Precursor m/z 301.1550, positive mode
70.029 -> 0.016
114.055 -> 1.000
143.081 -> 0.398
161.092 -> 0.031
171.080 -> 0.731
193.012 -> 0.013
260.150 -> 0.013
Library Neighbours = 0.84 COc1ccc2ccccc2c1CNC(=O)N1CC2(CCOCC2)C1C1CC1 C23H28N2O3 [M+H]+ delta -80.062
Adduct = [M+H]+
Formula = C17H20N2O3
Fragments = 171.080 C12H11O+; 143.081 C6H11N2O2+; 114.055 C5H8NO2+
Groups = methoxy; urea; benzene ring; morpholine
Name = N-[(2-methoxynaphthalen-1-yl)methyl]morpholine-4-carboxamide
Smiles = COc1ccc2ccccc2c1CNC(=O)N1CCOCC1
Instrument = Orbitrap ID-X
Collision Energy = NCE 20
